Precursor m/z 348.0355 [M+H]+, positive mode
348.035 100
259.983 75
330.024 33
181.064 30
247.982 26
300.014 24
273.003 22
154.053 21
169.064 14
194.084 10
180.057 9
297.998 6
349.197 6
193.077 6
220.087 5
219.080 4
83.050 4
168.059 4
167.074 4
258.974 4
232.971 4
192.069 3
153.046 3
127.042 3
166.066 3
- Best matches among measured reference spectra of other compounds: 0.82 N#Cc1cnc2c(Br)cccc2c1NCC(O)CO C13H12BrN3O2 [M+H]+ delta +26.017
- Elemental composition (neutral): C15H14BrN3O2
- Formula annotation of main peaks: 330.024 C15H13BrN3O+; 259.983 C11H7BrN3+; 247.982 C10H7BrN3+
- Annotated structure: N#Cc1cnc2c(Br)cccc2c1NCC1(O)CCOC1
- Molecule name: 8-bromo-4-{[(3-hydroxyoxolan-3-yl)methyl]amino}quinoline-3-carbonitrile
- Instrument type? Bruker timsTOF Pro 2
- Which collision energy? 20/40/60 eV combined
- CCS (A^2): 171.9
